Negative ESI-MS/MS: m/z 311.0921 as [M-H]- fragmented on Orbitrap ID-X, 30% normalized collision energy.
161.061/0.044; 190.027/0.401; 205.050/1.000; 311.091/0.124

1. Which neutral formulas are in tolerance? C6H16F4N6O2S (+0.7 ppm), C18H16O5 (-1.3 ppm), C13H25ClO2S2 (+3.0 ppm), C11H22ClN2O4P (-3.8 ppm), C13H19F3O3S (-4.2 ppm); 29 CHNOPSFCl formulas within 5 ppm
2. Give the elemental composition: C18H16O5
3. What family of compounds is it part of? Benzenoids > Phenols > Methoxyphenols
4. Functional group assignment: lactone, phenol, methoxy, benzene ring
5. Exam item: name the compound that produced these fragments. Puerol B
6. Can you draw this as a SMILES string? c1cc(CC2OC(=O)C=C2c2ccc(OC)cc2O)ccc1O
